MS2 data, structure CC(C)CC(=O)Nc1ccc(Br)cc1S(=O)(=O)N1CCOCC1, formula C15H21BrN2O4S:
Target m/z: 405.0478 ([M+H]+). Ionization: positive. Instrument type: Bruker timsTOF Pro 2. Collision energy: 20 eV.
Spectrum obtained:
#mass	I(rel) (%)	label
319.978	100.0
88.076	70.5	C4H10NO+
320.988	53.9
317.984	40.1
317.975	35.5
85.066	34.8	C5H9O+
322.994	15.8
317.988	10.7
322.989	8.0
86.058	4.1	C4H8NO+
